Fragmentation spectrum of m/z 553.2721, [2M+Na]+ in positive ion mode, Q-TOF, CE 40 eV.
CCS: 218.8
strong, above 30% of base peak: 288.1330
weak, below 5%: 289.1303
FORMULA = C13H19N3O3
FRAGMENTS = 288.1330 C13H19N3NaO3+
